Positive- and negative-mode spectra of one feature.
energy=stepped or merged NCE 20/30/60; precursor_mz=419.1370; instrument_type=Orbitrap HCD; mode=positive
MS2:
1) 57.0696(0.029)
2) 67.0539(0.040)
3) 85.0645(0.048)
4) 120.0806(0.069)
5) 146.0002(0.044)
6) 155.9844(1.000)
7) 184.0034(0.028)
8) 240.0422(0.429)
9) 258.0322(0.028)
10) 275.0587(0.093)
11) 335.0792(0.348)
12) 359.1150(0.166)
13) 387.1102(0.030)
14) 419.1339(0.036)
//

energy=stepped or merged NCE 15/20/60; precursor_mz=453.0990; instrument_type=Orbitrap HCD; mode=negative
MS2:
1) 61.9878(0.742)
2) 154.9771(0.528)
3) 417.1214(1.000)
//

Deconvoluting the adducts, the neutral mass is 418.1297 from 419.1370 as [M+H]+, 418.1296 from 453.0990 as [M+Cl]-.
formula	C21H23ClN2O5
fragments	from the [M+Cl]- precursor, 417.1214 C21H22ClN2O5-
smiles	COC(=O)C(Cc1ccccc1)NC(=O)c1cnc(OC2CCOCC2)c(Cl)c1
